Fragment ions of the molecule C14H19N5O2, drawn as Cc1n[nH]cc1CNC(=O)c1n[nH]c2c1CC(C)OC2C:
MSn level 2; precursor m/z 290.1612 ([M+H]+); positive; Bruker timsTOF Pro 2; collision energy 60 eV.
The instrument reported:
# STRONG (> 30 %)
95.061 / 135.056
# MEDIUM (5–30 %)
77.040 / 80.050 / 83.061 / 179.083
# WEAK (≤ 5 %)
67.019 / 68.051
